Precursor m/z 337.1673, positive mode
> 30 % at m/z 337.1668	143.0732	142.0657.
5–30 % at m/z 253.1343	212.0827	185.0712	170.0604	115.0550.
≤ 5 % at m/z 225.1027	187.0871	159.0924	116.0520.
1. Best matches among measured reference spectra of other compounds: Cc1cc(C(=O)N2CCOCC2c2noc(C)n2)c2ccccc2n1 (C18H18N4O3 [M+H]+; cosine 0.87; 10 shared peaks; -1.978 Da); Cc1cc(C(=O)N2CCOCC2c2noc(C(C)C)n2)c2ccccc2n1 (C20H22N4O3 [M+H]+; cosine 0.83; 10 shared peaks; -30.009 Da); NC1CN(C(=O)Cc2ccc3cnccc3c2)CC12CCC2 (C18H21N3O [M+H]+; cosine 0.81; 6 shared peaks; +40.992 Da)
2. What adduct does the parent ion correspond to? [M+H]+
3. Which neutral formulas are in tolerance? C19H20N4O2 (+4.2 ppm), C12H17FN10O (+8.7 ppm), C13H25FN4O3S (-9.3 ppm); 40 CHNOPSFCl formulas within 10 ppm
4. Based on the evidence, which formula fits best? C19H20N4O2
5. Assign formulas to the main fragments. 253.1343 C16H17N2O+, 225.1027 C14H13N2O+, 187.0871 C11H11N2O+, 185.0712 C11H9N2O+, 170.0604 C11H8NO+, 159.0924 C10H11N2+, 143.0732 C10H9N+, 142.0657 C10H8N+
6. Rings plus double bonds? 12
7. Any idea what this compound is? 2-methyl-4-[2-(5-methyl-1,2,4-oxadiazol-3-yl)piperidine-1-carbonyl]quinoline
8. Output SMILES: Cc1cc(C(=O)N2CCCCC2c2noc(C)n2)c2ccccc2n1
9. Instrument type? Bruker timsTOF Pro 2
10. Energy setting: 20/40/60 eV combined
